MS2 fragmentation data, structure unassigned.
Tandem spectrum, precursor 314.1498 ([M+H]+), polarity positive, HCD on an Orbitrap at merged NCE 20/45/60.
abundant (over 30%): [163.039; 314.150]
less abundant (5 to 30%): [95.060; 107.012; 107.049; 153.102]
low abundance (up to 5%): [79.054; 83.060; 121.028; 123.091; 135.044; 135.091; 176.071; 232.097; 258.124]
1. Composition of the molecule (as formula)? C17H19N3O3
2. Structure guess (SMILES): Cc1cnn(CC2CN(C(=O)c3cccc4c3OCCO4)C2)c1
3. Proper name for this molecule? 1-{[1-(2,3-dihydro-1,4-benzodioxine-5-carbonyl)azetidin-3-yl]methyl}-4-methyl-1H-pyrazole
